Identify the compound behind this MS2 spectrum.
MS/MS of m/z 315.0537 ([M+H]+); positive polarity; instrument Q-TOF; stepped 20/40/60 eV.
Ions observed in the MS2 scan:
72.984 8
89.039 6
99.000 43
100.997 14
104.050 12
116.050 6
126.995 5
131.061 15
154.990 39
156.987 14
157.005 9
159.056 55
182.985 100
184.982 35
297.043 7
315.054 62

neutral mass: 314.0458
precursor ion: C16H12ClN2O3+
fragments: 297.043 C16H10ClN2O2+, 182.985 C8H4ClO3+, 159.056 C9H7N2O+, 157.005 C7H6ClO2+, 154.990 C7H4ClO2+, 131.061 C8H7N2+, 104.050 C7H6N+, 99.000 C5H4Cl+
formula: C16H11ClN2O3
smiles: Cc1cccc(NC(=O)c2cc(Cl)c3c(c2)OCO3)c1C#N
name: 7-chloro-N-(2-cyano-3-methylphenyl)-1,3-dioxaindane-5-carboxamide
